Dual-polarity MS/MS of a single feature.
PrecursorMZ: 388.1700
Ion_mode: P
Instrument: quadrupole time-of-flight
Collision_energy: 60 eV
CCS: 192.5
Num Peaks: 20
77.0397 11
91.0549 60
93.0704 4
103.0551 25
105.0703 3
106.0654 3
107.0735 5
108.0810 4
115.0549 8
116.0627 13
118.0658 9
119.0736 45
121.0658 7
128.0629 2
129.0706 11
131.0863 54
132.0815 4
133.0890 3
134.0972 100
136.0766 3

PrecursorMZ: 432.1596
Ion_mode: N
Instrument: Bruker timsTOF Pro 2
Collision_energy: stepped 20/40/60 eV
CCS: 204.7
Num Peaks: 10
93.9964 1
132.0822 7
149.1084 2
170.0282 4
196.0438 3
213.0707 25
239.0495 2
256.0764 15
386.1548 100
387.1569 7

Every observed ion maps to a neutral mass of 387.1627 from 388.1700 as [M+H]+; 387.1614 from 432.1596 as [M+HCOO]-.
What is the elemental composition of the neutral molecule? C20H25N3O3S. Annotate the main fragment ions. from the [M+HCOO]- precursor, 386.1548 C20H24N3O3S-, 256.0764 C10H14N3O3S-, 196.0438 C9H10NO2S-, 170.0282 C7H8NO2S-, 132.0822 C9H10N-. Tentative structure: CNS(=O)(=O)c1ccc(C(C)NC(=O)NC2(C)Cc3ccccc3C2)cc1.
